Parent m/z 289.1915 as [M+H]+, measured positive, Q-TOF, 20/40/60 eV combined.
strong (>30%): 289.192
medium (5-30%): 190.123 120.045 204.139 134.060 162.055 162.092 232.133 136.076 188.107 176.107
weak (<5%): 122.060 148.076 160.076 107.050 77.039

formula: C17H24N2O2
smiles: CC1CCCN(c2ccccc2OCC(=O)NC2CC2)C1
